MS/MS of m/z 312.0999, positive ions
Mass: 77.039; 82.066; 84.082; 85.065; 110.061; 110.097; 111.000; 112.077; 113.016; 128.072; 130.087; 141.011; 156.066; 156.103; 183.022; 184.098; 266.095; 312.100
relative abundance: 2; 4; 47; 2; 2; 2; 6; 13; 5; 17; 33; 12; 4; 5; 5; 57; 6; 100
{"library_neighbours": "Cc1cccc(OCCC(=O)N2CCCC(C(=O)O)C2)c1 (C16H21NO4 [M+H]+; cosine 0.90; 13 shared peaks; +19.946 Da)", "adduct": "[M+H]+", "neutral_mass": "311.0924", "formula": "C15H18ClNO4", "precursor_ion": "C15H19ClNO4+", "fragments": "266.095 C14H17ClNO2+; 184.098 C9H14NO3+; 141.011 C7H6ClO+; 130.087 C6H12NO2+; 128.072 C6H10NO2+; 112.077 C6H10NO+; 111.000 C6H4Cl+; 84.082 C5H10N+", "smiles": "CC1(C(=O)O)CCN(C(=O)CCOc2ccccc2Cl)C1", "name": "1-[3-(2-chlorophenoxy)propanoyl]-3-methylpyrrolidine-3-carboxylic acid", "instrument": "Bruker timsTOF Pro 2", "collision_energy": "stepped 20/40/60 eV", "ccs": "170.7"}
